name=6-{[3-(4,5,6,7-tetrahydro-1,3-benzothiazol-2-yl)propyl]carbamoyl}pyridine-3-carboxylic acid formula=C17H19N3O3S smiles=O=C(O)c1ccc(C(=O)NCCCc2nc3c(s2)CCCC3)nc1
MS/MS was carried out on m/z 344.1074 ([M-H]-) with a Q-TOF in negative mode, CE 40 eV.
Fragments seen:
```text
121.0403|999 C6H5N2O-
178.0702|98 C10H12NS-
166.0687|87 C9H12NS-
152.0536|70 C8H10NS-
300.1187|69 C16H18N3OS-
138.0005|51
195.0947|47 C10H15N2S-
188.0828|43
109.0116|38 C6H5S-
111.0269|28
139.0584|25
125.0300|23
173.0728|22 C10H9N2O-
132.0811|21
123.0153|20 C6H5NS-
```
Ion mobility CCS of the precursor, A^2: 180.3
